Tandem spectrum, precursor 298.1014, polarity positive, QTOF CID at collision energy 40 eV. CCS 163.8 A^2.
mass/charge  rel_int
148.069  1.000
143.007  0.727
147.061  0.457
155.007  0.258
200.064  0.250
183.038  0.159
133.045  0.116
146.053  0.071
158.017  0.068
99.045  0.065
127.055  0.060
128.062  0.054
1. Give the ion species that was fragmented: [M+H]+
2. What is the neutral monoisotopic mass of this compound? 297.0932
3. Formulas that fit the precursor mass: C15H17ClFNO2 (+3.2 ppm), C14H17FNO3P (+3.8 ppm), C15H20ClNOS (-4.3 ppm); 37 CHNOPSFCl formulas within 10 ppm
4. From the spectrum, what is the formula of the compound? C15H17ClFNO2
5. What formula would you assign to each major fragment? 200.064 C10H12ClFN+; 155.007 C8H5ClF+; 148.069 C10H9F+; 147.061 C10H8F+; 143.007 C7H5ClF+
6. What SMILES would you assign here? O=C(NCC1(c2ccc(F)cc2Cl)CC1)C1CCOC1
7. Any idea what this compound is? N-{[1-(2-chloro-4-fluorophenyl)cyclopropyl]methyl}oxolane-3-carboxamide
